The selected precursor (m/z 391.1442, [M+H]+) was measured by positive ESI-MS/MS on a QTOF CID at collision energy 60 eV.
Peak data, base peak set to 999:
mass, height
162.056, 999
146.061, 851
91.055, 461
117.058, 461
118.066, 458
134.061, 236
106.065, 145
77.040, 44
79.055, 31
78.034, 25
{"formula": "C18H22N4O4S", "name": "N-[5-(cyclohexylmethyl)-1,3,4-oxadiazol-2-yl]-1-methyl-2-oxo-2,3-dihydro-1H-indole-5-sulfonamide", "smiles": "CN1C(=O)Cc2cc(S(=O)(=O)Nc3nnc(CC4CCCCC4)o3)ccc21"}
